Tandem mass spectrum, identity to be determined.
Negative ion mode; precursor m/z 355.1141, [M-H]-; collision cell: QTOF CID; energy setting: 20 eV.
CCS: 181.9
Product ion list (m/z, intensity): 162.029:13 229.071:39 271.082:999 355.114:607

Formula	C14H15F3N6O2
Smiles	CC(=O)NC1(c2nc(C)no2)CCN(c2nccc(C(F)(F)F)n2)C1
